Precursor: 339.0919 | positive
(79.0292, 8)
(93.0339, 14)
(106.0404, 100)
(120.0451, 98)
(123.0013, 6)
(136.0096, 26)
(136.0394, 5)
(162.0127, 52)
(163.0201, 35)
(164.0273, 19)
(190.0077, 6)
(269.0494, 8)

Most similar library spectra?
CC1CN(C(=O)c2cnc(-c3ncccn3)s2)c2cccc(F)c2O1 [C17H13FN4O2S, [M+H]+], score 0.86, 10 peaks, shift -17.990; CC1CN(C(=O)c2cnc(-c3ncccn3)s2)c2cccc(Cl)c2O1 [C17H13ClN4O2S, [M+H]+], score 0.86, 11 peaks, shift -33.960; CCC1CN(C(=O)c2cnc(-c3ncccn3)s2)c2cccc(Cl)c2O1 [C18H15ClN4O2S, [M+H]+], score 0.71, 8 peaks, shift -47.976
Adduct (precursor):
[M+H]+
Molecular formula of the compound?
C17H14N4O2S
What's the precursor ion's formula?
C17H15N4O2S+
Best-matching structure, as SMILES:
C1Oc2ccccc2N(C(=O)c2cnc(-c3ncccn3)s2)C1C
MS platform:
Bruker timsTOF Pro 2
Which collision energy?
60 eV
Collision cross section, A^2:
175.9
